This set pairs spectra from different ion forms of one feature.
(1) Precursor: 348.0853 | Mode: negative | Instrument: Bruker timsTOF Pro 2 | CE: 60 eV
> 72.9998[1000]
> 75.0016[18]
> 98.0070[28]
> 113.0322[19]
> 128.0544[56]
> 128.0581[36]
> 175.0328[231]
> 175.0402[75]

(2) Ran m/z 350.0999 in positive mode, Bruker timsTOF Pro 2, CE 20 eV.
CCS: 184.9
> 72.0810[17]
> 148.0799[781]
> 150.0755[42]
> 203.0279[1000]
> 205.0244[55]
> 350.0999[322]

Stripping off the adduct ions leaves 349.0926 from 348.0853 as [M-H]-; 349.0926 from 350.0999 as [M+H]+.
1. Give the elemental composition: C16H19N3O2S2
2. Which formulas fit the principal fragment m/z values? from the [M-H]- precursor, 175.0328 C9H7N2S-, 128.0544 C6H10NS-, 72.9998 C2H3NS-
3. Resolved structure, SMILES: CC1(C)CN(C(=O)Nc2cc(-c3ccccc3)ns2)CCS1=O
4. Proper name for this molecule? 2,2-dimethyl-1-oxo-N-(3-phenyl-1,2-thiazol-5-yl)-1lambda4-thiomorpholine-4-carboxamide
